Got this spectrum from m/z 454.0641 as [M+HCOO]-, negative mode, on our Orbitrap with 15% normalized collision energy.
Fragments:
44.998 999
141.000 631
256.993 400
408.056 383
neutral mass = 409.0654
formula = C18H19NO6S2
fragments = 44.998 CHO2-
smiles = O=S1(=O)CC(NCc2ccc3c(c2)OCO3)C(S(=O)(=O)c2ccccc2)C1
